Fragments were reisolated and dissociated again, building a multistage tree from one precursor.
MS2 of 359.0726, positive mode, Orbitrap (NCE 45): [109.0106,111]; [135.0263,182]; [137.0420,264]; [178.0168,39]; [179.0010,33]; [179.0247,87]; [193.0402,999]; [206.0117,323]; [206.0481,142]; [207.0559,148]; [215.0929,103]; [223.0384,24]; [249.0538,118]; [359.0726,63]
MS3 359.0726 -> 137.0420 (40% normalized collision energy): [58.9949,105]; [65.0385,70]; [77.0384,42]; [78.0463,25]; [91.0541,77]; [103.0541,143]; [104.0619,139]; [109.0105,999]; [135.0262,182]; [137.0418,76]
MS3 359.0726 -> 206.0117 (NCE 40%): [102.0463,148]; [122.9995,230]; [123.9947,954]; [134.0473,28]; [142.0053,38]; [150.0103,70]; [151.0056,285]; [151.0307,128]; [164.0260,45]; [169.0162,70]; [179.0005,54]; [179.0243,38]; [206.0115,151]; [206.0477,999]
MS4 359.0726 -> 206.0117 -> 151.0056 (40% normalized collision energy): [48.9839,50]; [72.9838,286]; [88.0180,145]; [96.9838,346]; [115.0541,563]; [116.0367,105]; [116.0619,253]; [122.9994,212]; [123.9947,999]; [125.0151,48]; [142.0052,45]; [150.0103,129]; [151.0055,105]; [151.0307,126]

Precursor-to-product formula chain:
C17H16ClN4OS+ -(C9H7ClN4O)-> C8H9S+
C17H16ClN4OS+ -(C8H11NS)-> C9H5ClN3O+ -(C2HNO)-> C7H4ClN2+
Question: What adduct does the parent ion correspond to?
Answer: [M+H]+
Question: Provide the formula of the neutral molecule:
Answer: C17H15ClN4OS
Question: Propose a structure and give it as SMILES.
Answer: c1cccc(SCCNC(=O)c2cc(-n3cnnc3)ccc2Cl)c1
